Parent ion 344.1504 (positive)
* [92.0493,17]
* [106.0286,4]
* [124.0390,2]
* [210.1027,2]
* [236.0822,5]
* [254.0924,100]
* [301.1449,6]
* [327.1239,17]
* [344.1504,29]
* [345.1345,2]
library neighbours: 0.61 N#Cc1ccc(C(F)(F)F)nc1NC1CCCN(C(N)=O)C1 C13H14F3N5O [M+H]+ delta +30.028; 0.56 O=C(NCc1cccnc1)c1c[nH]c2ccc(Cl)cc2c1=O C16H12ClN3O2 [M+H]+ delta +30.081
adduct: [M+H]+
neutral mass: 343.1433
formula: C20H17N5O
smiles: Cc1cc(-c2ccccc2)nc2cc(C(=O)NCc3cccnc3)nn12
instrument: Orbitrap ID-X
collision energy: NCE 30
